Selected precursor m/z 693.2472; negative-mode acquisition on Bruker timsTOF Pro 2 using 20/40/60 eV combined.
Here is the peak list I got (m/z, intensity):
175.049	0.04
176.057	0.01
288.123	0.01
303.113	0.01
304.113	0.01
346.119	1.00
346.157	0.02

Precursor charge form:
[2M-H]-
State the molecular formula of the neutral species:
C20H17N3O3
Which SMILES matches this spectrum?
CC(=O)Nc1cccc(NC(=O)c2cccc(Oc3ccncc3)c2)c1
